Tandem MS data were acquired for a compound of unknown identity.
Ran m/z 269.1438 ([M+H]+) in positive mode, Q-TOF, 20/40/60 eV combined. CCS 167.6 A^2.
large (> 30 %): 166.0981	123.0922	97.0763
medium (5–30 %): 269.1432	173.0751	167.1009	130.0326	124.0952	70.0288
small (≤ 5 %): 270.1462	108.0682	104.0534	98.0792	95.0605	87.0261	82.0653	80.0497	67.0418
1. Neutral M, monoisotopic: 268.1358
2. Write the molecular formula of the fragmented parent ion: C12H21N4OS+
3. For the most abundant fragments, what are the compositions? 166.0981 C8H12N3O+, 130.0326 C5H8NOS+, 123.0922 C7H11N2+, 97.0763 C5H9N2+, 70.0288 C3H4NO+
4. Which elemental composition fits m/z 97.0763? C5H9N2+
5. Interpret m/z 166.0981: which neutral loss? C4H9NS
6. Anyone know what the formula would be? C12H20N4OS
7. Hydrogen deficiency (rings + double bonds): 5
8. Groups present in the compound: urea; thioether; pyrazole
9. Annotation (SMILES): Cc1nn(C)cc1C(C)NC(=O)N1CCSCC1
